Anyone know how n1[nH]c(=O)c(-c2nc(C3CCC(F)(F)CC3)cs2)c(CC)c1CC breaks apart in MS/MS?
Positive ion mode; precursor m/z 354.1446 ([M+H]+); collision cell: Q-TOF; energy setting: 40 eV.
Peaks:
137.043,2.5;
178.098,4.2;
234.075,4.6;
236.086,5.0;
248.086,4.1;
262.101,55.6;
314.133,12.6;
334.139,100.0
Collision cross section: 182.2
